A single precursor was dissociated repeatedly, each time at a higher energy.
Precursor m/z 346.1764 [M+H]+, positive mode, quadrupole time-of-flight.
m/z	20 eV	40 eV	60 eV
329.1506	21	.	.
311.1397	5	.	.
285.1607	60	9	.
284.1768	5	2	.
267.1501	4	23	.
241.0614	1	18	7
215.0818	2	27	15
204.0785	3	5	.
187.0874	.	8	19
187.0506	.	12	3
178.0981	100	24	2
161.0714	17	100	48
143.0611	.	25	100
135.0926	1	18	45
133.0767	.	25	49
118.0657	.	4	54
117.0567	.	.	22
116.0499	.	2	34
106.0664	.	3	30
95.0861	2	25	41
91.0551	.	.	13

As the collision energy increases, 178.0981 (C9H12N3O+) gives way to 143.0611 (C9H7N2+) as the dominant ion.
1. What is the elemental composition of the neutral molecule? C18H23N3O4
2. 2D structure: NC(=O)N1CCc2ccc(NC(=O)C3(C(=O)O)CCCCCC3)cc21
